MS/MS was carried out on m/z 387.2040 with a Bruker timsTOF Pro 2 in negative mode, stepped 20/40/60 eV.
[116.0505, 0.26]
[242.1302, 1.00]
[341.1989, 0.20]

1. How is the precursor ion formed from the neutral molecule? [M+HCOO]-
2. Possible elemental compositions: C10H28FN8O2P (+0.3 ppm), C19H26N4O2 (+0.6 ppm), C19H34OS2 (+2.0 ppm), C13H32Cl2N6 (-2.2 ppm), C13H31ClN4O4 (+7.1 ppm); 33 CHNOPSFCl formulas within 10 ppm
3. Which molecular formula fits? C19H26N4O2
4. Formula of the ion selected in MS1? C20H27N4O4-
5. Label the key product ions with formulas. 341.1989 C19H25N4O2-; 242.1302 C14H16N3O-; 116.0505 C8H6N-
6. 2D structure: C1CC(NC(=O)c2cccc(CC#N)c2)CCN1C(=O)NC(C)(C)C
7. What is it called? N-tert-butyl-4-[3-(cyanomethyl)benzamido]piperidine-1-carboxamide
